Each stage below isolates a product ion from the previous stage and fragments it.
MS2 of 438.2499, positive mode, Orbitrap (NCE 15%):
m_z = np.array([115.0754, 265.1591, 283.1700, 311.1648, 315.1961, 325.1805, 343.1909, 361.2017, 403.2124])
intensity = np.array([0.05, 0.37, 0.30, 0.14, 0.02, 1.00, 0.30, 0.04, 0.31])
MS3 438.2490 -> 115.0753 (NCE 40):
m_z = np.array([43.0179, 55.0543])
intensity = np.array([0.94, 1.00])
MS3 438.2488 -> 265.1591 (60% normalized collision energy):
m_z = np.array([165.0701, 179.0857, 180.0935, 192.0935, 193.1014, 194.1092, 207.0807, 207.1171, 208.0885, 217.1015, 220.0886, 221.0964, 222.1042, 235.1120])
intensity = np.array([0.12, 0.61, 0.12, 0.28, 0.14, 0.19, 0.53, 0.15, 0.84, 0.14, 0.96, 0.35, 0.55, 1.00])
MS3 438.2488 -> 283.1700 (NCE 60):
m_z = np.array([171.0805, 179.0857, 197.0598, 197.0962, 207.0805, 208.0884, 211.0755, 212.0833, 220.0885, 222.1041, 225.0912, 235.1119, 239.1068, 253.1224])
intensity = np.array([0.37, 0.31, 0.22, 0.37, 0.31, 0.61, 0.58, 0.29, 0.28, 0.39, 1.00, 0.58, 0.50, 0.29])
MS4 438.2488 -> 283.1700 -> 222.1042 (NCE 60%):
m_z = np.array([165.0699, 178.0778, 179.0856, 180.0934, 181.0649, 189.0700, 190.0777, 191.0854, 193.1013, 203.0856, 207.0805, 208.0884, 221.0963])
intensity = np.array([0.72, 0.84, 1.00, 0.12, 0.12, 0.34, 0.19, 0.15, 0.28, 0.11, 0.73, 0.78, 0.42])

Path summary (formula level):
C23H36NO7+ -(C17H25NO5)-> C6H11O2+
C23H36NO7+ -(C4H15NO6)-> C19H21O+
C23H36NO7+ -(C4H13NO5)-> C19H23O2+ -(C3H9O)-> C16H14O+
{"adduct": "[M+NH4]+", "formula": "C23H32O7", "class": "Lipids and lipid-like molecules > Prenol lipids > Diterpenoids", "smiles": "c12c(O)cc(C(C)C)cc1C(O)C(OC(C)=O)C1C(C)(C(=O)OC)CCC(O)C21C"}
